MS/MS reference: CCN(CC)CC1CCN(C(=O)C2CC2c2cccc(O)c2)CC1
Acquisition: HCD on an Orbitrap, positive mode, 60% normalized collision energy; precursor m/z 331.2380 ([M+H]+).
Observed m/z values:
**low [<5%]** 171.056,103.054,79.054,55.018
**mid [5-30%]** 161.060,115.054
**high [>30%]** 133.065,105.070,98.096
